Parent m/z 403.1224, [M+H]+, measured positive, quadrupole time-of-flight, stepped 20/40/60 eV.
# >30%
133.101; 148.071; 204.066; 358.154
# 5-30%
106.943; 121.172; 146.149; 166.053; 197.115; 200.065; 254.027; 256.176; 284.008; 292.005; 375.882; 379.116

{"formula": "C21H20ClFN2O3", "smiles": "O=C1CCOc2ccccc2N1CC(=O)N(Cc1c(F)cccc1Cl)C1CC1"}
